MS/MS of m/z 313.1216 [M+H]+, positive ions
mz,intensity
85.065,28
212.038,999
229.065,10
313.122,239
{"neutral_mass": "312.1144", "formula": "C14H20N2O4S", "precursor_ion": "C14H21N2O4S+", "smiles": "Cc1cc(S(N)(=O)=O)cc(C(=O)NCC2CCCO2)c1C", "instrument": "Orbitrap ID-X", "collision_energy": "NCE 20%"}
